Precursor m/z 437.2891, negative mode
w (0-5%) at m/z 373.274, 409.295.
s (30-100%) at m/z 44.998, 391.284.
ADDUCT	[M+HCOO]-
FORMULA	C24H40O4
PRECURSOR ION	C25H41O6-
FRAGMENTS	391.284 C24H39O4-, 373.274 C24H37O3-, 44.998 CHO2-
CLASS	Steroids and steroid derivatives / Bile acids, alcohols and derivatives
SMILES	CC(CCC(=O)O)C1CCC2C3C(O)CC4CC(O)CCC4(C)C3CCC12C
REPORTED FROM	Homo sapiens
INSTRUMENT	Orbitrap ID-X
COLLISION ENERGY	60% (normalized)
